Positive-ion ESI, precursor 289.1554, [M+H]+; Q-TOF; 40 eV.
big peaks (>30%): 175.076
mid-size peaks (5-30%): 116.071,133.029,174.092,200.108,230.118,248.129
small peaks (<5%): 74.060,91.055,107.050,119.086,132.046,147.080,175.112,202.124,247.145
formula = C16H20N2O3
smiles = CC(=O)N1CC(NC(=O)c2ccc3c(c2)CC(C)(C)O3)C1
